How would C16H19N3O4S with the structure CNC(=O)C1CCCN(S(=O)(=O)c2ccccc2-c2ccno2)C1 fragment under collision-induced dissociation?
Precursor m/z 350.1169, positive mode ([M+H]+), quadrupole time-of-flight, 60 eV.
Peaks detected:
x = np.array([83.0737, 84.0822, 89.0396, 90.0353, 96.0457, 97.0118, 101.0396, 109.0113, 110.0632, 116.0511, 125.0070, 130.0663, 134.0060, 135.9977, 153.0013, 156.0447, 158.0603, 162.0010, 172.0643])
i = np.array([22, 156, 1000, 68, 22, 178, 42, 221, 23, 572, 120, 28, 161, 71, 442, 30, 23, 37, 24])
ann = ["C5H9N+", "C5H10N+", "", "C6H4N+", "C5H6NO+", "C5H5S+", "", "", "", "C8H6N+", "C6H5OS+", "", "C7H4NS+", "", "C7H5O2S+", "", "", "C8H4NOS+", ""]
